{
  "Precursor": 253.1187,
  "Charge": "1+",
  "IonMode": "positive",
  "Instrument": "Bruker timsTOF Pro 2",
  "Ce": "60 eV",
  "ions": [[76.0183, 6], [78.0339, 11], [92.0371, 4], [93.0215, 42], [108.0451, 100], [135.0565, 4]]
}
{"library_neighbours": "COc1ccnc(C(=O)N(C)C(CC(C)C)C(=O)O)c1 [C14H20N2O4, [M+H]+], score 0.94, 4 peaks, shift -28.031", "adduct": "[M+H]+", "formula": "C12H16N2O4", "smiles": "COc1ccnc(C(=O)NC(C)C(C)C(=O)O)c1", "name": "3-[(4-methoxypyridin-2-yl)formamido]-2-methylbutanoic acid"}
